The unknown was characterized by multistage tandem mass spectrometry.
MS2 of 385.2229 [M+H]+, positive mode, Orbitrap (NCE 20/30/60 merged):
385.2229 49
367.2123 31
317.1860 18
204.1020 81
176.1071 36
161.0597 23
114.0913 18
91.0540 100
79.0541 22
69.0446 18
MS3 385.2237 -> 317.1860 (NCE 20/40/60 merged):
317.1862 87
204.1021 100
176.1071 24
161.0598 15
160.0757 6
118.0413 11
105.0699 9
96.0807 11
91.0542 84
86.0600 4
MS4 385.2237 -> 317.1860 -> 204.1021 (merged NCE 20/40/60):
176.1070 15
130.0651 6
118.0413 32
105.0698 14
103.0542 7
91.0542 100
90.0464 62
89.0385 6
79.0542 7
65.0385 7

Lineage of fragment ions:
C21H29N4O3+ -(C3H4N2)-> C18H25N2O3+ -(C6H11NO)-> C12H14NO2+
Question: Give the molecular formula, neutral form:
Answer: C21H28N4O3
Question: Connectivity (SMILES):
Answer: O=C(c1ccc(CNC2CC(Cn3cccn3)CC2O)cc1)N1CCOCC1
